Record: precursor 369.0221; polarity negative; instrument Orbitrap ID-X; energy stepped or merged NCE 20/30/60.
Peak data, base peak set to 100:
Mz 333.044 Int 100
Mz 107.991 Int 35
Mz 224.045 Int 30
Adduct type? [M+Cl]-. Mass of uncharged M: 334.0524. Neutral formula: C17H10N4O2S. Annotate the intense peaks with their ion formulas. 333.044 C17H9N4O2S-, 107.991 C5H2NS-. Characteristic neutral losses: ClH (hydrogen chloride) to 333.044. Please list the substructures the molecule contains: amide, nitrile, benzene ring, furan, thiophene, imidazole. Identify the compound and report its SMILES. N#Cc1ccsc1C(=O)Nc1ccc2nc(-c3ccco3)[nH]c2c1.
